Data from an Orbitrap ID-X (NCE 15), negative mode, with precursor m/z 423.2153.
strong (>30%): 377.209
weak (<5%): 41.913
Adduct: [M+HCOO]-
Neutral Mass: 378.2168
Candidate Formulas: C21H26N6O (+0.8 ppm), C17H31FN2O6 (+1.3 ppm), C13H30N8O3S (+2.5 ppm), C20H39ClS2 (-2.8 ppm), C10H29ClF2N10O (-3.0 ppm); 25 CHNOPSFCl formulas within 5 ppm
Formula: C21H26N6O
Precursor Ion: C22H27N6O3-
Smiles: Cc1nc(NCCNC(=O)CCCc2ccccc2)cc(-n2ccnc2C)n1
